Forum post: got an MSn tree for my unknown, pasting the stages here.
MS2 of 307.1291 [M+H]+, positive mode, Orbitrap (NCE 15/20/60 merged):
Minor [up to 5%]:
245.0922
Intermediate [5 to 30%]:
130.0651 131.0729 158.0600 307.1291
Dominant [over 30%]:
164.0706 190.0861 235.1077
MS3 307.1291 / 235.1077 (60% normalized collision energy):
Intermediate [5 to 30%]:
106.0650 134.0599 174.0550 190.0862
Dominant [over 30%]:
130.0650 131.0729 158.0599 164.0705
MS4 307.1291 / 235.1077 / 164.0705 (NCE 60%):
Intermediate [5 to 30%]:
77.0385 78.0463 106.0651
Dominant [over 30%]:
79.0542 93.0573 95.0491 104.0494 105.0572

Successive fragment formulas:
C15H19N2O5+, minus C3H4O2 gives C12H15N2O3+, minus C3H5NO gives C9H10NO2+
Q: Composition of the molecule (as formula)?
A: C15H18N2O5
Q: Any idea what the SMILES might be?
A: COC(=O)c1ccc2c(c1)CCC(NC(=O)C(C)O)C(=O)N2
